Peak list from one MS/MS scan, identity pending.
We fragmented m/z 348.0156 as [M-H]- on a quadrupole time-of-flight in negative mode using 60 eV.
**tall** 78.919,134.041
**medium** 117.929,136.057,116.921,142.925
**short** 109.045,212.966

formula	C15H13BrFN3O
smiles	O=C(c1[nH]nc(C2CC2)c1Br)N1CCc2ccc(F)cc21
